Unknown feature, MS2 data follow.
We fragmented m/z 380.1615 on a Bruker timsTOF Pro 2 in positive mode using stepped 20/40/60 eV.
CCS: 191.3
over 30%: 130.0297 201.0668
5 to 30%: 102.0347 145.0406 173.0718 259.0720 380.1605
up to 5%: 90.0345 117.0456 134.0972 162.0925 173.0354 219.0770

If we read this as [M+H]+, the neutral should be 380.1615 - 1.0073 = 379.1542 Da.
90 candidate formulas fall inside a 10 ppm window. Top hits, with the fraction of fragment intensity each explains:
C18H22FN3O5 -0.3 ppm, 100%
C14H21N9O2S +0.9 ppm, 97%
C21H21N3O4 +2.7 ppm, 100%
Fragment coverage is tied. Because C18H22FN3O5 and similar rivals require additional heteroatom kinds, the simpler C21H21N3O4 is chosen (+2.7 ppm; RDBE 13).
Main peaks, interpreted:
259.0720 C13H11N2O4+, loss of C8H11N
201.0668 C11H9N2O2+, loss of C10H13NO2
173.0718 C10H9N2O+, loss of C11H13NO3
145.0406 C8H5N2O+, loss of C13H17NO3
130.0297 C8H4NO+, loss of C13H18N2O3
117.0456 C7H5N2+, loss of C14H17NO4
102.0347 C7H4N+, loss of C14H18N2O4
Hence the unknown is c1(C)ccc(C)c(NC(=O)COC(=O)c2nn(CC)c(=O)c3ccccc23)c1, corresponding to C21H21N3O4.
